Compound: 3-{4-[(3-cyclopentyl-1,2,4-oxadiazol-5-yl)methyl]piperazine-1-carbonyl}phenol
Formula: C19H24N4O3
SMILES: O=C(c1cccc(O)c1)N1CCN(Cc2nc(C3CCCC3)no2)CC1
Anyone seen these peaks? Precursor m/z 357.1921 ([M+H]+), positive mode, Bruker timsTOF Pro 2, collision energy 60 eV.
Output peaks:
93.0341	509
121.0289	999
164.0719	26
190.0873	28
CCS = 195.2
